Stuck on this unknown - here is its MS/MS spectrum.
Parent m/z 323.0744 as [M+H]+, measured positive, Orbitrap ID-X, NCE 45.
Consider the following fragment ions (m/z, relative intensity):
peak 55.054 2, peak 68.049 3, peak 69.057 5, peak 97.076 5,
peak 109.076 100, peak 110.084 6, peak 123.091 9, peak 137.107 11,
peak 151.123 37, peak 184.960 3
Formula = C15H19BrN2O
Smiles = Cc1n[nH]c(C)c1CCCCOc1ccc(Br)cc1
